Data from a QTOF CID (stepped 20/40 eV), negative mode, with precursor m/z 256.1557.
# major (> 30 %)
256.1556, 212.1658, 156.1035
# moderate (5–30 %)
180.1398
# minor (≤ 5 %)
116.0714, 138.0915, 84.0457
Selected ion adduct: [M-H]-. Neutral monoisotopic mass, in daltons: 257.1627. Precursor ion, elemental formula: C13H22NO4-. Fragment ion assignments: 212.1658 C12H22NO2-; 180.1398 C11H18NO-; 156.1035 C8H14NO2-. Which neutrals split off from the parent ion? CO2 (carbon dioxide) to 212.1658. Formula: C13H23NO4. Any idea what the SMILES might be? CCC(OC)C(=O)N1CCCCC1CCC(=O)O.
